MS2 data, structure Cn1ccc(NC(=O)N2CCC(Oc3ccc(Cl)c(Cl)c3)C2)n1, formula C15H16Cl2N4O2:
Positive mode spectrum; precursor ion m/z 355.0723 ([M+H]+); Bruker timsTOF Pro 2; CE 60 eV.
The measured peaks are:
| m/z | rel. int. |
|---|---|
| 68.050 | 40 |
| 69.009 | 53 |
| 69.044 | 25 |
| 70.066 | 360 |
| 96.056 | 299 |
| 97.065 | 80 |
| 124.051 | 999 |
| 133.051 | 30 |
| 151.033 | 29 |
| 173.106 | 27 |
| 175.086 | 22 |
| 199.065 | 39 |
CCS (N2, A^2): 186.2
